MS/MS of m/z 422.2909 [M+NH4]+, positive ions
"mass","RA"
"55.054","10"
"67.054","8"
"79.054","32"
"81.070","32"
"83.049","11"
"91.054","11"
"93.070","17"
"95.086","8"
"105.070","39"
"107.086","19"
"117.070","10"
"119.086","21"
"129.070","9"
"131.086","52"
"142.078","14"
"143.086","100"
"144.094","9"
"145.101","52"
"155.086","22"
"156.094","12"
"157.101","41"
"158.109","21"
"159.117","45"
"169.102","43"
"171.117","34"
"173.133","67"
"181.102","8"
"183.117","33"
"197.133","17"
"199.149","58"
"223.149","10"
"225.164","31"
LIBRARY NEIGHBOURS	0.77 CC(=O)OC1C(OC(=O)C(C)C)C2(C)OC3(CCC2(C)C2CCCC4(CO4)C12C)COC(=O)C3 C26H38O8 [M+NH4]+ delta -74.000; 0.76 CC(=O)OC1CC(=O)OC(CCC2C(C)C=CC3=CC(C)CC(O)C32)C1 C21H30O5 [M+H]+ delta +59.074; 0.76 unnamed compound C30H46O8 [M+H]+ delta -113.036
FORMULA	C24H36O5
FRAGMENTS	199.149 C15H19+; 173.133 C13H17+; 145.101 C11H13+; 143.086 C11H11+; 131.086 C10H11+
CLASS	Organoheterocyclic compounds > Lactones > Delta valerolactones
NP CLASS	Polyketides; Cyclic polyketides
GROUPS	ester; lactone; alcohol
SMILES	CCC(C)C(=O)OC1CC(C)C=C2C=CC(C)C(CCC3CC(O)CC(=O)O3)C21
NAME	lovastatin
REPORTED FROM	Aspergillus terreus, Monascus ruber, Monascus purpureus and 2 more
INSTRUMENT	Orbitrap ID-X
COLLISION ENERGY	60% (normalized)
